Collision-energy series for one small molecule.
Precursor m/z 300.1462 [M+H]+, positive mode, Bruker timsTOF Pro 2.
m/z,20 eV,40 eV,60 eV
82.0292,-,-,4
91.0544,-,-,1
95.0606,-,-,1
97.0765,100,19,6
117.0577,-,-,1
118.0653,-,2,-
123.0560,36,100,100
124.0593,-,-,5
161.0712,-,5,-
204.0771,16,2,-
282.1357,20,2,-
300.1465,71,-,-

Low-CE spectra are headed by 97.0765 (C5H9N2+); high-CE spectra are headed by 123.0560 (C6H7N2O+).
Fragments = 282.1357 C15H16N5O+, 204.0771 C10H10N3O2+, 123.0560 C6H7N2O+, 97.0765 C5H9N2+
Formula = C15H17N5O2
Smiles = c1(C(=O)Nc2cccc(N3CCNC3=O)c2)cn(C)nc1C
Name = 1,3-dimethyl-N-[3-(2-oxoimidazolidin-1-yl)phenyl]-1H-pyrazole-4-carboxamide
